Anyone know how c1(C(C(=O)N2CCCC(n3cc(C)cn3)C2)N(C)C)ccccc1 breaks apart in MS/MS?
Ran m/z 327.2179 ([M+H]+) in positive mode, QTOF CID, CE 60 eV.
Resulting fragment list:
m/z 91.0545 (18) <C7H7+>
m/z 104.0499 (6) <C7H6N+>
m/z 118.0656 (14) <C8H8N+>
m/z 134.0972 (100) <C9H12N+>
m/z 144.0815 (4) <C10H10N+>
m/z 172.1128 (6) <C12H14N+>
CCS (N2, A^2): 177.6
